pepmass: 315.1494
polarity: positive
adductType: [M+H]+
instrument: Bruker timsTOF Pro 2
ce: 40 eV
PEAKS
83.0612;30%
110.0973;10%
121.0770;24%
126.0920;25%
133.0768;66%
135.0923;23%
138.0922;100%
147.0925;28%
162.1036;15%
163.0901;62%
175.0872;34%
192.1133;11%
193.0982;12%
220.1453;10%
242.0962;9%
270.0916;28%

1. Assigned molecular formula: C13H22N4O3S
2. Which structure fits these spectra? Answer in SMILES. CCN1C(=O)CCC(CNS(C)(=O)=O)C1c1nccn1C
